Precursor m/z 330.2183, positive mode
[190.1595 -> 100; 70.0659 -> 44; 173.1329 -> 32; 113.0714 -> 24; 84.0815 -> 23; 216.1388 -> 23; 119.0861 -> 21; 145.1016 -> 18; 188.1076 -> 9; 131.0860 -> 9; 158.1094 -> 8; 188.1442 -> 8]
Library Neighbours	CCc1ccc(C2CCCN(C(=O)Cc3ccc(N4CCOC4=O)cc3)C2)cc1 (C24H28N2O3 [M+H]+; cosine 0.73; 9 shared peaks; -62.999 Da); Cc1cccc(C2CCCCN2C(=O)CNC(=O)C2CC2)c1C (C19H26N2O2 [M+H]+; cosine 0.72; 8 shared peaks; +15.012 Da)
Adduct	[M+H]+
Candidate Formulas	C14H30F3N3S (-0.7 ppm), C19H27N3O2 (+2.1 ppm), C13H29F2N3O4 (-4.8 ppm), C14H27F4N3O (+6.1 ppm); 19 CHNOPSFCl formulas within 10 ppm
Formula	C19H27N3O2
Smiles	Cc1cc(C)cc(C2CCN(C(=O)C3CCCN3C(N)=O)CC2)c1
Instrument	Bruker timsTOF Pro 2
Collision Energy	40 eV
Ccs	190.1
